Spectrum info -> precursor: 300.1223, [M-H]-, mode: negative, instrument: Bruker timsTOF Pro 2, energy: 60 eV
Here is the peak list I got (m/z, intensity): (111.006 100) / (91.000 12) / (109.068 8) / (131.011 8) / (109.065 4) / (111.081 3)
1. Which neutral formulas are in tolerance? C10H16FN7O3 (-1.0 ppm), C11H24ClNO6 (+1.2 ppm), C15H18F3NO2 (+2.0 ppm), C12H20ClN5O2 (-3.2 ppm), C10H25ClN3O3P (-8.7 ppm); 34 CHNOPSFCl formulas within 10 ppm
2. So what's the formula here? C15H18F3NO2
3. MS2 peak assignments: 131.011 C6H2F3-; 109.065 C7H9O-
4. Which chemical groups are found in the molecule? amide; alcohol; benzene ring; aryl fluoride
5. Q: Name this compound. 2,4,6-trifluoro-N-[(2-hydroxy-1-methylcyclohexyl)methyl]benzamide
6. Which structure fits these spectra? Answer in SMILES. CC1(CNC(=O)c2c(F)cc(F)cc2F)CCCCC1O
